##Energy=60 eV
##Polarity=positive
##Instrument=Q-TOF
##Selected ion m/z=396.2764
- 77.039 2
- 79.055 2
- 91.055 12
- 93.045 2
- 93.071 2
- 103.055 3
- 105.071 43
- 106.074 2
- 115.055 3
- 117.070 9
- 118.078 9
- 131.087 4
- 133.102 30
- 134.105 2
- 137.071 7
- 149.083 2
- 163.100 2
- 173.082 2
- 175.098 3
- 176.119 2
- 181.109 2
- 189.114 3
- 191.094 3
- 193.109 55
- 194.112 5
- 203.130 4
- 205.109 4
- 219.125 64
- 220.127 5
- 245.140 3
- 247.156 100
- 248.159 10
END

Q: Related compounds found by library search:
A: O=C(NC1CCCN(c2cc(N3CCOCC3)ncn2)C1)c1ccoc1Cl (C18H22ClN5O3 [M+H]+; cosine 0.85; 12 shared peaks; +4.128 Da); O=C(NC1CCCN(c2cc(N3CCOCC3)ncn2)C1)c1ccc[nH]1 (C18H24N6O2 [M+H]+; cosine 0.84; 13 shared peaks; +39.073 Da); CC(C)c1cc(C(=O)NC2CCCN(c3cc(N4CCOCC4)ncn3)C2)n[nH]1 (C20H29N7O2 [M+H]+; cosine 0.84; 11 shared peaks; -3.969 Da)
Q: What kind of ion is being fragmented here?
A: [M+H]+
Q: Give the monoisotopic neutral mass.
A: 395.2685
Q: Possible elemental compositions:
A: C20H42FNOS2 (-0.2 ppm), C20H34FN5O2 (-1.3 ppm), C23H33N5O (+1.6 ppm), C22H38ClN3O (-3.1 ppm); 24 CHNOPSFCl formulas within 10 ppm
Q: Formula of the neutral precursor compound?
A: C23H33N5O
Q: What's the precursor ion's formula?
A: C23H34N5O+
Q: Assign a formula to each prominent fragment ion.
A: 247.156 C13H19N4O+; 219.125 C11H15N4O+; 193.109 C9H13N4O+; 133.102 C10H13+; 118.078 C9H10+; 117.070 C9H9+; 105.071 C8H9+; 91.055 C7H7+
Q: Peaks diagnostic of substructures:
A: 91.055 = benzyl/tropylium
Q: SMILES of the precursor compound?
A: CC(C)c1ccc(CNC2CCCN(c3cc(N4CCOCC4)ncn3)C2)cc1
Q: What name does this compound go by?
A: 1-[6-(morpholin-4-yl)pyrimidin-4-yl]-N-{[4-(propan-2-yl)phenyl]methyl}piperidin-3-amine
